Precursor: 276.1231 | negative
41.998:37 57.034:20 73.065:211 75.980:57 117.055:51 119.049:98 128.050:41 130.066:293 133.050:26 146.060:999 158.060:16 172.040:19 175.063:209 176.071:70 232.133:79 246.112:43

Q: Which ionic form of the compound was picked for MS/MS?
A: [M-H]-
Q: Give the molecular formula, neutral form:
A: C15H19NO4
Q: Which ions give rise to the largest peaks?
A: 175.063 C10H9NO2-; 146.060 C9H8NO-; 130.066 C9H8N-; 119.049 C8H7O-; 73.065 C4H9O-
Q: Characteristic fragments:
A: 41.998 = cyanate
Q: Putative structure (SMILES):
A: CC(C)(C)OC(=O)N1CCc2ccccc2C1C(=O)O
Q: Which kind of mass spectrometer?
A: Orbitrap ID-X
Q: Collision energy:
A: 20% (normalized)
